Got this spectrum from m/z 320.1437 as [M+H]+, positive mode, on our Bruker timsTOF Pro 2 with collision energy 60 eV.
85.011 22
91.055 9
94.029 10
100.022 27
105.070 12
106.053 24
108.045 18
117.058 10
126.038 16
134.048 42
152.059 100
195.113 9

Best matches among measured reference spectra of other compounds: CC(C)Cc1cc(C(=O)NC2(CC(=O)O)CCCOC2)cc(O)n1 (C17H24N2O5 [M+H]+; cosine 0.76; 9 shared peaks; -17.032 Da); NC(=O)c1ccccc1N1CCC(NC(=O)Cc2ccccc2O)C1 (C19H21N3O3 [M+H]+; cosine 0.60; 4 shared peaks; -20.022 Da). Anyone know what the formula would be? C16H21N3O2S. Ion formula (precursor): C16H22N3O2S+. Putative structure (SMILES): Cc1ncc(C(C)NC(=O)c2cc(O)nc(CC(C)C)c2)s1. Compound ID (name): 2-hydroxy-N-[1-(2-methyl-1,3-thiazol-5-yl)ethyl]-6-(2-methylpropyl)pyridine-4-carboxamide.
